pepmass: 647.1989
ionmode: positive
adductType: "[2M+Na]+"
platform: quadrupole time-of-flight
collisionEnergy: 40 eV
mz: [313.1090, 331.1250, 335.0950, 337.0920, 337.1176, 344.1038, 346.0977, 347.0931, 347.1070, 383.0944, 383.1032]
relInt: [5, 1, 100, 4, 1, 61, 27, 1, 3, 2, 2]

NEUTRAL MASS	312.1056
FORMULA	C13H17FN4O2S
